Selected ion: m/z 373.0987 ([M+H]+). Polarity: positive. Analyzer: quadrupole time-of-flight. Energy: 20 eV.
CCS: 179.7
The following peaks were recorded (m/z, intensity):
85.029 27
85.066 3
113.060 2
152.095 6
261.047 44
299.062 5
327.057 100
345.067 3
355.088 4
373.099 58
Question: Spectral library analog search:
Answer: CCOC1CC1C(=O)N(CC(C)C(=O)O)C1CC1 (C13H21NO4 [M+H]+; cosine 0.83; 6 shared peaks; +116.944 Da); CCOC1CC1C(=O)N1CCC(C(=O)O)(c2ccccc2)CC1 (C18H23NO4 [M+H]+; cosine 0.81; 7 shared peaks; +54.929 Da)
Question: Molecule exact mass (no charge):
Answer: 372.0911
Question: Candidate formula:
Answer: C16H21ClN2O4S
Question: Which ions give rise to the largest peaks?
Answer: 327.057 C14H16ClN2O3S+; 261.047 C10H14ClN2O2S+; 85.029 C4H5O2+
Question: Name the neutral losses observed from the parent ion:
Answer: C2H6O (ethanol) to 327.057
Question: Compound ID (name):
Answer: 1-(2-chlorobenzenesulfonyl)-4-(2-ethoxycyclopropanecarbonyl)piperazine
Question: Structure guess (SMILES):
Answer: CCOC1CC1C(=O)N1CCN(S(=O)(=O)c2ccccc2Cl)CC1
